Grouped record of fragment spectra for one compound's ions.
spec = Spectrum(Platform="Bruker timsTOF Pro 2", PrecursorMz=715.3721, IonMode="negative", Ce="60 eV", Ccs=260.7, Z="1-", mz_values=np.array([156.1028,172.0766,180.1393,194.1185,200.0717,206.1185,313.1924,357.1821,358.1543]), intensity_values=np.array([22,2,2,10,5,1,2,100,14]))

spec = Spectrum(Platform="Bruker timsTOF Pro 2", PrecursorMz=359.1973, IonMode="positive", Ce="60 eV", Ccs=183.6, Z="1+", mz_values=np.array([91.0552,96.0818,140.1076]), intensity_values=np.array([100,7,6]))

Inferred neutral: 358.1897 from 715.3721 as [2M-H]-, 358.1900 from 359.1973 as [M+H]+
{"formula": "C20H26N2O4", "fragments": "from the [M+H]+ precursor, 140.1076 C8H14NO+, 96.0818 C6H10N+, 91.0552 C7H7+", "smiles": "O=C(O)CCC1CCCN(C(=O)C2CC(=O)N(Cc3ccccc3)C2)C1", "name": "3-[1-(1-benzyl-5-oxopyrrolidine-3-carbonyl)piperidin-3-yl]propanoic acid"}
